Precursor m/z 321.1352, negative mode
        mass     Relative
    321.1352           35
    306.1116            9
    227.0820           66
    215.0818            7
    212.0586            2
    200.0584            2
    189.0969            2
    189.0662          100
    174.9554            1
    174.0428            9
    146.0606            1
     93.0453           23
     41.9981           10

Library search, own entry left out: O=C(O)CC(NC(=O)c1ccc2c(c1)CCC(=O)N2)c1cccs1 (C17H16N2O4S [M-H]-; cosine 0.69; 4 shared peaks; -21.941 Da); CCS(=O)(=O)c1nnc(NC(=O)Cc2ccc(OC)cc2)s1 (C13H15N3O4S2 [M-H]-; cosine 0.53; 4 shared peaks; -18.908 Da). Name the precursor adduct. [M-H]-. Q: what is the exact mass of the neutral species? 322.1430. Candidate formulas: C15H22ClF3N2 (+0.4 ppm), C10H22N6O4S (+0.5 ppm), C18H18N4O2 (-1.6 ppm); 20 CHNOPSFCl formulas within 5 ppm. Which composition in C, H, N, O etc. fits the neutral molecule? C18H18N4O2. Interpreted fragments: 227.0820 C13H11N2O2-; 189.0662 C10H9N2O2-; 174.0428 C9H6N2O2-; 93.0453 C5H5N2-; 41.9981 CNO-. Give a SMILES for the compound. COc1ccc2cc(C(=O)NC3CN(c4ccccn4)C3)[nH]c2c1. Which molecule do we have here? 6-methoxy-N-[1-(pyridin-2-yl)azetidin-3-yl]-1H-indole-2-carboxamide. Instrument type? Orbitrap ID-X. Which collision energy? 20% (normalized).
